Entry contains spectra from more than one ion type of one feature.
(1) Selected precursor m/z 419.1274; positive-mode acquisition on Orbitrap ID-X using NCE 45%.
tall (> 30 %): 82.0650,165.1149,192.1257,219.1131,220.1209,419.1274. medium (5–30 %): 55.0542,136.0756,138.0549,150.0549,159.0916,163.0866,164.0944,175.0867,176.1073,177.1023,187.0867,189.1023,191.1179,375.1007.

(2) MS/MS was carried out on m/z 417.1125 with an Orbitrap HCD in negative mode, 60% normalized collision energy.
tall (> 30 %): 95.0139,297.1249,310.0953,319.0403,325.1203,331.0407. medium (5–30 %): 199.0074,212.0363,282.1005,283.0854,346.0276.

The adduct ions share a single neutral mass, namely 418.1201 from 419.1274 as [M+H]+, 418.1198 from 417.1125 as [M-H]-.
{"formula": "C20H22N2O6S", "fragments": "from the [M-H]- precursor, 346.0276 C15H10N2O6S-, 331.0407 C15H11N2O5S-, 319.0403 C14H11N2O5S-, 199.0074 C8H7O4S-", "smiles": "COc1cc(NS(=O)(=O)c2ccc3c(c2)OCCO3)ccc1N1CCCCC1=O"}
